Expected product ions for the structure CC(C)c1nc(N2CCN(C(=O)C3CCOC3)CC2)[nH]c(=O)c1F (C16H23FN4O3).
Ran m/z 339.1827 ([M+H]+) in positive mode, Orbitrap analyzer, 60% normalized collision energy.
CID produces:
(41.0383 124) <C3H5+>
(43.0540 193) <C3H7+>
(69.0331 59) <C4H5O+>
(70.0647 68) <C4H8N+>
(71.0487 189) <C4H7O+>
(99.0436 61) <C5H7O2+>
(142.0859 23) <C7H12NO2+>
(172.0879 42) <C7H11FN3O+>
(183.0801 62)
(196.0881 36) <C9H11FN3O+>
(198.1036 999) <C9H13FN3O+>
(224.1196 32) <C11H15FN3O+>
(241.1461 106) <C11H18FN4O+>
